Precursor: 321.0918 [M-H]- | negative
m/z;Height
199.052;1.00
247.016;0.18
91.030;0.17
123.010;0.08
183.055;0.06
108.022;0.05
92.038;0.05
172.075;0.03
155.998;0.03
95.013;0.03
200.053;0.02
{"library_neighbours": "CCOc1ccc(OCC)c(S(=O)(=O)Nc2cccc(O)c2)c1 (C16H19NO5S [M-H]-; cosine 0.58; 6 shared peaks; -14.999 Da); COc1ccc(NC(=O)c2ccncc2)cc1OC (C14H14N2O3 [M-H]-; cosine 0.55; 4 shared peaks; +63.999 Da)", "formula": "C15H18N2O4S", "precursor_ion": "C15H17N2O4S-", "fragments": "92.038 C5H4N2-; 91.030 C5H3N2-", "groups": "sulfonamide; benzene ring; pyridine", "smiles": "CCOc1ccc(OCC)c(S(=O)(=O)Nc2ccccn2)c1", "instrument": "Bruker timsTOF Pro 2", "collision_energy": "40 eV", "ccs": "173.0"}
